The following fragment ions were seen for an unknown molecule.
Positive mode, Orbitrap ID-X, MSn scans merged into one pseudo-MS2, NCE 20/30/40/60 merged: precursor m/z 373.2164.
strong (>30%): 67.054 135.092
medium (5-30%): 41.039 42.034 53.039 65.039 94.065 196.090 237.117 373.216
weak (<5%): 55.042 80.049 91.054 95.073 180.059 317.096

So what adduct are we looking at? [M+H]+. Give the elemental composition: C19H28N6S. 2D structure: c1(SC)nc(C)c(C)c(N2CCN(Cc3c4c(nn3C)CCC4)CC2)n1.
